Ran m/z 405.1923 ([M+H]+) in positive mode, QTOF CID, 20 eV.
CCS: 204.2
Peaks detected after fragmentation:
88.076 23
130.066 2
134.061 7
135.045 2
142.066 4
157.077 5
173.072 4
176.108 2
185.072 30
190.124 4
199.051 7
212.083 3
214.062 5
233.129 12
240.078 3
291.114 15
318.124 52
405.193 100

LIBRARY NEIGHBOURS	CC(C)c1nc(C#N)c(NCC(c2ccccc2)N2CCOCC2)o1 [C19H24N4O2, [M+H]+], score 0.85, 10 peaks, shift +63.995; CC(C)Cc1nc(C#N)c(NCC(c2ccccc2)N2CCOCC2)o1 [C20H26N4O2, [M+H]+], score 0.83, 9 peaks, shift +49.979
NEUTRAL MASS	404.1848
FORMULA	C23H24N4O3
FRAGMENTS	318.124 C19H16N3O2+, 291.114 C18H15N2O2+, 199.051 C11H7N2O2+, 185.072 C11H9N2O+, 88.076 C4H10NO+
GROUPS	methoxy, tertiary amine, nitrile, benzene ring, morpholine
NAME	2-(4-methoxyphenyl)-5-{[2-(morpholin-4-yl)-2-phenylethyl]amino}-1,3-oxazole-4-carbonitrile
SMILES	COc1ccc(-c2nc(C#N)c(NCC(c3ccccc3)N3CCOCC3)o2)cc1
